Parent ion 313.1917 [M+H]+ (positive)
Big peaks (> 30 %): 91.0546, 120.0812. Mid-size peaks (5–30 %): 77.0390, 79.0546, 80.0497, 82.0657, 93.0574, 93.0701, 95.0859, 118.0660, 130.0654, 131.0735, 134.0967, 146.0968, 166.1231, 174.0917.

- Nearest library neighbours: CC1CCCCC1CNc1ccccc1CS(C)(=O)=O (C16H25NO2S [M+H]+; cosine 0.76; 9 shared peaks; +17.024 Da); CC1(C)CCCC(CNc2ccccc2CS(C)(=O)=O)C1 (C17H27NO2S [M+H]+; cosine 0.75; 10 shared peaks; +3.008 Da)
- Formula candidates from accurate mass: C19H24N2O2 (+2.1 ppm), C9H25FN8OS (-3.8 ppm), C13H26F2N2O4 (-5.3 ppm), C14H30FO4P (-6.9 ppm), C16H28N2O2S (-8.7 ppm); 26 CHNOPSFCl formulas within 10 ppm
- Which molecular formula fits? C19H24N2O2
- Annotated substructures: lactam; tertiary amine; benzene ring; pyrrolidine
- Which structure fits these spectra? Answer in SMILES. Cc1ccc(N2CCC(N3CC4C5CCC(O5)C4C3)C2=O)cc1
- MS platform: Bruker timsTOF Pro 2
- Energy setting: 60 eV
- Collision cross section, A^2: 178.1
